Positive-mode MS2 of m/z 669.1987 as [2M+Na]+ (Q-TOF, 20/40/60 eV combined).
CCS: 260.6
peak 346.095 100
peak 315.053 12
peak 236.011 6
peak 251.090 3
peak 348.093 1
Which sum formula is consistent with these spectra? C13H17N5O3S. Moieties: amide, sulfonamide, pyridine, imidazole. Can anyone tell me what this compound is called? N-methyl-2-[1-(propan-2-yl)-1H-imidazole-4-sulfonamido]pyridine-3-carboxamide. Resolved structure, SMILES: CNC(=O)c1cccnc1NS(=O)(=O)c1cn(C(C)C)cn1.
